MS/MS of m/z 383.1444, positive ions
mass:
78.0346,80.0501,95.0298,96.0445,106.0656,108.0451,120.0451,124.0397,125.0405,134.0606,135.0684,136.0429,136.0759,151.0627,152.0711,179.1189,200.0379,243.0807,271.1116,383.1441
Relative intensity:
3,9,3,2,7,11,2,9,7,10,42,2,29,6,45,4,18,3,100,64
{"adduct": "[M+H]+", "formula": "C18H23FN2O4S", "smiles": "c1cc(S(=O)(=O)N(CC)CC)cn(CCCOc2ccc(F)cc2)c1=O", "instrument": "Bruker timsTOF Pro 2", "collision_energy": "stepped 20/40/60 eV", "ccs": "192.6"}
